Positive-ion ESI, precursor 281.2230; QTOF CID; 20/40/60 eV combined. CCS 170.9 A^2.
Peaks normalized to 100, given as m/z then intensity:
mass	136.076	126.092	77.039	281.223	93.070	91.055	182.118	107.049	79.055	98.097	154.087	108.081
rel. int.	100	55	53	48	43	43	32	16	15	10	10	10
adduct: [M+H]+
formula: C16H28N2O2
rdbe: 4
groups: urea, piperidine, pyrrolidine
smiles: CCOC1CC2(CCN(C(=O)N3CCCCC3C)C2)C1
